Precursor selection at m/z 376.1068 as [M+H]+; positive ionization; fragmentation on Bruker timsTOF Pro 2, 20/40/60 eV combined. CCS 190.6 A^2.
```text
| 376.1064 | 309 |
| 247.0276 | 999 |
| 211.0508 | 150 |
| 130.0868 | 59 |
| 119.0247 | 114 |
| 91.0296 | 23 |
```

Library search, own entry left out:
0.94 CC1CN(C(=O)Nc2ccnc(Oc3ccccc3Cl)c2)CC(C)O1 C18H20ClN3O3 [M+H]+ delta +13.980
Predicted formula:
C18H18ClN3O4
Main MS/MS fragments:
247.0276 C12H8ClN2O2+, 211.0508 C12H7N2O2+, 119.0247 C6H3N2O+
Index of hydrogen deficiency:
11
Identify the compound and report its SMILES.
O=C(O)C1CCN(C(=O)Nc2ccnc(Oc3ccccc3Cl)c2)CC1
